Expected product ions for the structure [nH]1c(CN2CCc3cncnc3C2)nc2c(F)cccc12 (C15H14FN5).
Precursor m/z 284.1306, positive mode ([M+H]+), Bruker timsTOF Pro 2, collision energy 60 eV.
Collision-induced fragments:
65.039 7
80.050 10
92.050 46 C6H6N+
94.066 8
102.034 6 C7H4N+
104.050 5 C7H6N+
105.045 6 C6H5N2+
107.061 26 C6H7N2+
110.041 5
119.061 100 C7H7N2+
121.076 19 C7H9N2+
131.061 5 C8H7N2+
132.057 10 C7H6N3+
133.064 16 C7H7N3+
134.072 24 C7H8N3+
135.079 7 C7H9N3+
146.072 8 C8H8N3+
148.087 89 C8H10N3+
149.052 9 C8H6FN2+
151.067 4 C8H8FN2+
Ion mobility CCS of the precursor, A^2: 169.5
